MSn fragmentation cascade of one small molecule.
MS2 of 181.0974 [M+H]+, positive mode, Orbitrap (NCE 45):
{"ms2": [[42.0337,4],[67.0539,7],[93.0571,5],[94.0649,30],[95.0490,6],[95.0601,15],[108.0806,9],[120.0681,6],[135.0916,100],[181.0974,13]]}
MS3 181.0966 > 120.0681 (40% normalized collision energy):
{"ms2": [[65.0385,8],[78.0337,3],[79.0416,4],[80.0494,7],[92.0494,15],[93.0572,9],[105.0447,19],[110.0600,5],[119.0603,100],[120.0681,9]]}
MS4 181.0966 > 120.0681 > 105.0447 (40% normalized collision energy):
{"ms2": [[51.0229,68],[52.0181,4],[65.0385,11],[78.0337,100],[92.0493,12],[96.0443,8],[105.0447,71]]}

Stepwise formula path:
C9H13N2O2+ -(C2H5O2)-> C7H8N2+ -(CH3)-> C6H5N2+
FORMULA	C9H12N2O2
SMILES	Cn1ncc2c1CC(C(=O)O)CC2
